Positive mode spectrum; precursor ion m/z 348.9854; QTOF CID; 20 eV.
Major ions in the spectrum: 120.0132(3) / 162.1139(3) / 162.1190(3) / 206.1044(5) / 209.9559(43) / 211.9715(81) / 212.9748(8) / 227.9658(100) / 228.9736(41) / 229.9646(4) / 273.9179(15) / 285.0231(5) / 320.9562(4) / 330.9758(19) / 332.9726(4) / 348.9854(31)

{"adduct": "[M+H]+", "formula": "C11H13BrN2O4S", "smiles": "Cc1c(Br)cc(NS(=O)(=O)N2CCC2)cc1C(=O)O"}
